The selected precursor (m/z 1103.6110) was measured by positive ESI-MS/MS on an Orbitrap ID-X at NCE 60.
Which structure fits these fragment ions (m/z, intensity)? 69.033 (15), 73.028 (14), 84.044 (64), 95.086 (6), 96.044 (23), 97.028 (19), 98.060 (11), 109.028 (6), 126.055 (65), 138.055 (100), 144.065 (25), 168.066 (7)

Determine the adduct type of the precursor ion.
[M+NH4]+
Monoisotopic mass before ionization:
1085.5771
Formula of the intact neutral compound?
C54H87NO21
Which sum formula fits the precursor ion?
C54H91N2O21+
For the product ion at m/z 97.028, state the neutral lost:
C49H86N2O19
Class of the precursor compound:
Terpene glycosides
Connectivity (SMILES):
CC(=O)NC1C(OC2CCC3(C)C(CCC4(C)C3CC=C3C5CC(C)(C)CCC5(C(=O)OC5OC(CO)C(O)C(O)C5O)CCC34C)C2(C)C)OC(COC2OCC(O)C(O)C2OC2OCC(O)C(O)C2O)C(O)C1O
